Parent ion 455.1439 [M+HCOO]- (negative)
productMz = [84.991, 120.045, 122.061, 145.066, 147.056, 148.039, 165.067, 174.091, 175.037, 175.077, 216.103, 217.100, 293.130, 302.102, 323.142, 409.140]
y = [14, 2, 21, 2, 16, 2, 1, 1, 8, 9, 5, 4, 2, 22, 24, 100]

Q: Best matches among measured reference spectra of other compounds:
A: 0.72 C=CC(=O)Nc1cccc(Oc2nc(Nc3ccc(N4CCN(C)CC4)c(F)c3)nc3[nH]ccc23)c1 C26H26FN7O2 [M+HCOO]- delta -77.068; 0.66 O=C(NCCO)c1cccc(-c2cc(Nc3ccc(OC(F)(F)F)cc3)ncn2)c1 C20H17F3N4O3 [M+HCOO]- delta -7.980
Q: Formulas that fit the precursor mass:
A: C20H21F3N2O4 (+0.9 ppm), C15H24F6N2O2S (-1.4 ppm), C20H25Cl2FN4 (+4.1 ppm), C11H27FN4O9S (-6.3 ppm); 177 CHNOPSFCl formulas within 10 ppm
Q: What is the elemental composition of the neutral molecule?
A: C20H21F3N2O4
Q: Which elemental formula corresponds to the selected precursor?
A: C21H22F3N2O6-
Q: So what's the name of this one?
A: 3-(6-oxo-1,6-dihydropyridin-3-yl)-N-{4-[3-(trifluoromethoxy)phenyl]oxan-4-yl}propanamide
Q: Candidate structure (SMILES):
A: O=C(CCc1ccc(=O)[nH]c1)NC1(c2cccc(OC(F)(F)F)c2)CCOCC1
Q: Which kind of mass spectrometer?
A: Bruker timsTOF Pro 2
Q: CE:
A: 40 eV
Q: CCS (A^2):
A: 194.0
